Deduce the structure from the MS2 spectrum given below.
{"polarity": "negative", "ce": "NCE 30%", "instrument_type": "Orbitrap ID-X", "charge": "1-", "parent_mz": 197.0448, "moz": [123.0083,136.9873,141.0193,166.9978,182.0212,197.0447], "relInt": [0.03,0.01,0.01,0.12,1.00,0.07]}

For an [M-H]- ion, the uncharged species has mass 197.0448 + 1.0073 = 198.0521 Da.
Of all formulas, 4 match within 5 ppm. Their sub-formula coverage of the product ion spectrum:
C7H12F2O2S -2.7 ppm, 99%
C9H10O5 -3.8 ppm, 99%
C5H6F4N4 -4.0 ppm, 85%
Tie-break: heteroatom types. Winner C9H10O5 (-3.8 ppm, RDBE 5); runner-up C7H12F2O2S needs more element kinds.
Fragment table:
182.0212 C8H6O5-, loss of a methyl radical (CH3)
166.9978 C7H3O5-, loss of C2H6
123.0083 C6H3O3-, loss of C3H6O2 (methyl acetate or propionic acid)
The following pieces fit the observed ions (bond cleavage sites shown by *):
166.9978 *OC(=O)c1cc(O)c(O)c(O*)c1
123.0083 *Oc1cc(*)cc(O)c1O
Which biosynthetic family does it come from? Shikimates and Phenylpropanoids / Phenolic acids (C6-C1)
Compound: m3OMG. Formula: C9H10O5. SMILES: O(C)C(=O)c1cc(O)c(O)c(OC)c1.
